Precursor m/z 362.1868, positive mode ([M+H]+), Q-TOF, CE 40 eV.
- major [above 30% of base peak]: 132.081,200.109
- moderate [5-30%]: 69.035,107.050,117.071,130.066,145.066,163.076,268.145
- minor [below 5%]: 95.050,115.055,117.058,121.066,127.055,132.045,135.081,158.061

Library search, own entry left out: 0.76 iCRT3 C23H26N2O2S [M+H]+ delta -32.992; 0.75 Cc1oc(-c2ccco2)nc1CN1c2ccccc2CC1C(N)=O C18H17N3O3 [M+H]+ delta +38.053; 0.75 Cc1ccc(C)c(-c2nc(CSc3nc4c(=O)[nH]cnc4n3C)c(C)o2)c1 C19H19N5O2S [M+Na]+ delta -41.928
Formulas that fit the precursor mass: C22H23N3O2 (+1.4 ppm), C21H28ClNO2 (-3.7 ppm), C12H27N9S2 (-9.9 ppm); 59 CHNOPSFCl formulas within 10 ppm
What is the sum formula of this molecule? C22H23N3O2
Report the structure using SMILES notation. O=C(CCCOc1ccccc1)N1CC(n2cccn2)Cc2ccccc21
